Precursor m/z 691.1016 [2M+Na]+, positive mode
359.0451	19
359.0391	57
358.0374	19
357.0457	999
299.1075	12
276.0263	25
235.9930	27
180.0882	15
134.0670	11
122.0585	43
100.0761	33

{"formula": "C14H14N4O2S2", "precursor_ion": "C28H28N8NaO4S4+", "fragments": "122.0585 C5H9NNaO+, 100.0761 C5H10NO+", "groups": "amide; thiophene; thiazole", "smiles": "CC(=O)NC(C)(C)c1noc(-c2cnc(-c3ccsc3)s2)n1", "name": "N-(2-{5-[2-(thiophen-3-yl)-1,3-thiazol-5-yl]-1,2,4-oxadiazol-3-yl}propan-2-yl)acetamide", "instrument": "Bruker timsTOF Pro 2", "collision_energy": "60 eV", "ccs": "250.1"}
